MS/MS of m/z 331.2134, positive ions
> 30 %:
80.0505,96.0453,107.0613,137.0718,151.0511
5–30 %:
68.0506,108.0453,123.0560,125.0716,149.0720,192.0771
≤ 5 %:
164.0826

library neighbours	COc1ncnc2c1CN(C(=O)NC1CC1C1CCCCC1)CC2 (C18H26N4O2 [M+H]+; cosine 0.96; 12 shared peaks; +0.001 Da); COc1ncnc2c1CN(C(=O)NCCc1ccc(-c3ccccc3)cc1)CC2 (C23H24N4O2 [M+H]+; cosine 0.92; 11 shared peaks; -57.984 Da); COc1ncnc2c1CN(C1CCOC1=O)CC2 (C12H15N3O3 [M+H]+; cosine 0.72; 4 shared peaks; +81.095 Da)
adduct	[M+H-H2O]+
candidate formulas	C18H28N4O3 (+1.6 ppm), C13H29ClN8O (+4.0 ppm), C12H29N8O2P (+4.5 ppm), C13H26F2N8O (-8.8 ppm), C18H33FO3S (+9.3 ppm); 22 CHNOPSFCl formulas within 10 ppm
formula	C18H28N4O3
smiles	CCOC(=O)c1cnc(NC2CC(N3CCOCC3)C2(C)C)nc1C
instrument	Bruker timsTOF Pro 2
collision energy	60 eV
ccs	189.8
